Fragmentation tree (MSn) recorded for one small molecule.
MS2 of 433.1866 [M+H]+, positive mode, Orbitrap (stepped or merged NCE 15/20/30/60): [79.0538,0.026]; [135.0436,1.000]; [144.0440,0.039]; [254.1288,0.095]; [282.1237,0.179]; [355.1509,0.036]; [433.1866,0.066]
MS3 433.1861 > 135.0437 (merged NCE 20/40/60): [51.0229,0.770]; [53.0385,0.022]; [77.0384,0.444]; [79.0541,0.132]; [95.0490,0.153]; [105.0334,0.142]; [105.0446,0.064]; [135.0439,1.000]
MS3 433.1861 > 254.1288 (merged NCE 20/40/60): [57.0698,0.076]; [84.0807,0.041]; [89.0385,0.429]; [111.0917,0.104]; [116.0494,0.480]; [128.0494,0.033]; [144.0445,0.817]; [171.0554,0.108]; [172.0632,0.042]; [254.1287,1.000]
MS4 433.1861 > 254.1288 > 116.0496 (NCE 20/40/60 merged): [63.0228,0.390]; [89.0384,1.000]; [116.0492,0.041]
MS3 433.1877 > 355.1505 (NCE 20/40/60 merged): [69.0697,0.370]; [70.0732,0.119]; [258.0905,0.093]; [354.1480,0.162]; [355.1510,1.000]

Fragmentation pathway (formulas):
C24H25N4O4+ -(C16H18N4O2)-> C8H7O2+
C24H25N4O4+ -(C9H9NO3)-> C15H16N3O+ -(C7H10N2O)-> C8H6N+
FORMULA: C24H24N4O4
SMILES: CC(C)Cc1nnc(-c2cc3ccccc3n2CC(=O)NCc2ccc3c(c2)OCO3)o1
